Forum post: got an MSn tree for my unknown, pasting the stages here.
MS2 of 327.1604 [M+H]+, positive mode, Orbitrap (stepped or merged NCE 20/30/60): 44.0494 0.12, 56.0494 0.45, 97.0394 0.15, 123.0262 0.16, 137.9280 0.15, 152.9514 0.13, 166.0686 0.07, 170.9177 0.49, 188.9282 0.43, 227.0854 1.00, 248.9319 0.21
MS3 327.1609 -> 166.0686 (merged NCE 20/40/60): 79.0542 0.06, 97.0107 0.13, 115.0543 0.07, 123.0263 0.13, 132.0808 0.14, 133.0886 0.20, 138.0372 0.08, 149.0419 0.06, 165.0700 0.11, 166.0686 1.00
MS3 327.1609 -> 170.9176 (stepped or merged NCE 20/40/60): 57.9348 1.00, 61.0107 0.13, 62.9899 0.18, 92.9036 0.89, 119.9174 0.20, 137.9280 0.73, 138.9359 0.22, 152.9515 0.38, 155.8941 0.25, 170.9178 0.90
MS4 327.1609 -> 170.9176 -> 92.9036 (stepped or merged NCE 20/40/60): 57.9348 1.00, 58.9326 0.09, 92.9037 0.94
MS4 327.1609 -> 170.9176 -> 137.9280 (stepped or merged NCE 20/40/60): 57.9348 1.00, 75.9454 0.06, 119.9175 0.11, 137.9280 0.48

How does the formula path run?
C13H23N6O2S+ -(C4H11N5O2)-> C9H12NS+
- Anyone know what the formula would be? C13H22N6O2S
- Molecular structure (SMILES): [N-]=[N+]=NCCCNC(=O)CCCCC1SCC2NC(=O)NC21
- Which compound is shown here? N-(3-Azidopropyl)biotinamide
